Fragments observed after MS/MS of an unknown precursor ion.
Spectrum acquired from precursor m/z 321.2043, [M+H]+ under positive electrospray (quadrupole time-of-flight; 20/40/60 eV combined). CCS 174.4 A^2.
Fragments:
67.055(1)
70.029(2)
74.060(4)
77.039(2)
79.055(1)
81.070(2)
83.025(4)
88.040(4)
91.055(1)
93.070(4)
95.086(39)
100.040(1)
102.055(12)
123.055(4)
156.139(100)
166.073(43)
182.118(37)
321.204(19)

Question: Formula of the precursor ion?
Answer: C15H25N6O2+
Question: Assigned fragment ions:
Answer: 166.073 C6H8N5O+; 156.139 C9H18NO+; 95.086 C7H11+
Question: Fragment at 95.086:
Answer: C7H11+
Question: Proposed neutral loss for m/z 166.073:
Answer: C9H17NO
Question: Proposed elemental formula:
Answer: C15H24N6O2
Question: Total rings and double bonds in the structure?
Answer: 7
Question: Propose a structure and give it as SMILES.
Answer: O=C(NCc1nnnn1C1CC1)N1CCOCC(C2CCC2)C1
